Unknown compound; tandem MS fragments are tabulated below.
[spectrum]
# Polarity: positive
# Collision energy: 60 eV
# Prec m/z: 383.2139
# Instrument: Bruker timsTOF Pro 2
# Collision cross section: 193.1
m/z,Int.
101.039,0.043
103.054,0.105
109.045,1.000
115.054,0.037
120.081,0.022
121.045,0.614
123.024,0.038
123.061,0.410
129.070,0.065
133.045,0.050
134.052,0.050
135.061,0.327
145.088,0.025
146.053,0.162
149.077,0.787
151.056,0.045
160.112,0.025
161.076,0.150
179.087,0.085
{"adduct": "[M+H]+", "formula": "C23H27FN2O2", "smiles": "CC(CNC(=O)C1(c2ccc(F)cc2)CCOCC1)N1CCc2ccccc21"}
